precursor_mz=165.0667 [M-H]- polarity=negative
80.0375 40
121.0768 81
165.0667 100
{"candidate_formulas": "C8H10N2O2 (-1.5 ppm)", "formula": "C8H10N2O2", "precursor_ion": "C8H9N2O2-", "neutral_losses": "CO2 (carbon dioxide) to 121.0768", "smiles": "O=C(O)C1CCn2cncc2C1", "instrument": "Orbitrap ID-X", "collision_energy": "NCE 30%"}
